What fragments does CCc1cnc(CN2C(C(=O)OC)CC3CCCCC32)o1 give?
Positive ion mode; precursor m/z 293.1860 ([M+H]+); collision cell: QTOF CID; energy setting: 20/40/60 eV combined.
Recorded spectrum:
+++, above 30% of base peak: 196.134	293.186 | ++, 5-30%: 168.139	233.165	136.112	102.055	110.060	109.101	88.039	95.086 | +, below 5%: 67.054	79.054
